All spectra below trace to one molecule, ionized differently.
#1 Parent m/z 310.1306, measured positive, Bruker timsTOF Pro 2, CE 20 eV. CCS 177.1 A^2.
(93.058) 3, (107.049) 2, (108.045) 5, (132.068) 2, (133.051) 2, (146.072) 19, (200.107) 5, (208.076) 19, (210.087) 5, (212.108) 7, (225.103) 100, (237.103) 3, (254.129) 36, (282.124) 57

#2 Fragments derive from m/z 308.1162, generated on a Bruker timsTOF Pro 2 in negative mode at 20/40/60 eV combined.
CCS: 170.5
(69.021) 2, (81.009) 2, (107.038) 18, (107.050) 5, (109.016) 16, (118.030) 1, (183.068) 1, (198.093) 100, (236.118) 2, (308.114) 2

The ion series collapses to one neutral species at 309.1233 from 310.1306 as [M+H]+, 309.1235 from 308.1162 as [M-H]-.
1. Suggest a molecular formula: C16H15N5O2
2. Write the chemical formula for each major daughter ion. from the [M+H]+ precursor, 212.108 C14H14NO+, 208.076 C14H10NO+, 200.107 C13H14NO+, 108.045 C6H6NO+, 93.058 C6H7N+
3. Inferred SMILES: c1(NC(=O)Cn2cnnn2)ccccc1Oc1ccc(C)cc1
